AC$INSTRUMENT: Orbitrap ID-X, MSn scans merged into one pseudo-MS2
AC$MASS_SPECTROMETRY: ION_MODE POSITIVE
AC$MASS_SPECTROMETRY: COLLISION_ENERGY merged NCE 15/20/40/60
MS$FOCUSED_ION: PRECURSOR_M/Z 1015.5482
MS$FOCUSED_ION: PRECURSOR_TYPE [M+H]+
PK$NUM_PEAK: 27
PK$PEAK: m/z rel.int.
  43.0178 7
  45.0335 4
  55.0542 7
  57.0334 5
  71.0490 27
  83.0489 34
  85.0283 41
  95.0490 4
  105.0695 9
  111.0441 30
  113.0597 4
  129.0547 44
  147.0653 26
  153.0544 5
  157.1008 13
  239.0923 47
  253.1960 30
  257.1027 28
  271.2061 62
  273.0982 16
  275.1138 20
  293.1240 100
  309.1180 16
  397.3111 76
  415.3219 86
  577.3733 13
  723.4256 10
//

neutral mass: 1014.5399
precursor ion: C51H83O20+
fragments: 415.3219 C27H43O3+; 397.3111 C27H41O2+; 293.1240 C12H21O8+; 271.2061 C19H27O+; 129.0547 C6H9O3+
formula: C51H82O20
rdbe: 11
np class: Terpenoids; Steroids
groups: alcohol; glycoside; steroid-type tetracycle
smiles: CC1CCC2(OC1)OC1CC3C4CC=C5CC(OC6OC(CO)C(OC7OC(C)C(OC8OC(C)C(O)C(O)C8O)C(O)C7O)C(O)C6OC6OC(C)C(O)C(O)C6O)CCC5(C)C4CCC3(C)C1C2C
name: Formosanin C
